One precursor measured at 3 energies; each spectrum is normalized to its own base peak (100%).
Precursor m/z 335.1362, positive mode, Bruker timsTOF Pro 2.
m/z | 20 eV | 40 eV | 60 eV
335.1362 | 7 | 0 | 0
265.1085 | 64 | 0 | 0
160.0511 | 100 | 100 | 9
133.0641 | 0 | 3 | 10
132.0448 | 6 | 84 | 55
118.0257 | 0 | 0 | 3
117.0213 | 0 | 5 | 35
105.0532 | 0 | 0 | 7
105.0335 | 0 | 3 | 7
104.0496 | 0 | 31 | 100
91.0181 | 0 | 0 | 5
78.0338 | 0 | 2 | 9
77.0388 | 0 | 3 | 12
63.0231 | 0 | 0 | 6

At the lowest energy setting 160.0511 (C8H6N3O+) is the base peak; at the highest, 104.0496 (C7H6N+) is.
Ion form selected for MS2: [M+H]+
For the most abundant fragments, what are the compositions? 265.1085 C15H13N4O+; 160.0511 C8H6N3O+; 132.0448 C8H6NO+; 104.0496 C7H6N+; 77.0388 C6H5+
So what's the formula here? C16H14N8O
Deduced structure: Cn1nnc2cc(C(=O)Nc3ccc(Cc4nnn[nH]4)cc3)ccc21
Compound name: 1-methyl-N-{4-[(1H-1,2,3,4-tetrazol-5-yl)methyl]phenyl}-1H-1,2,3-benzotriazole-5-carboxamide
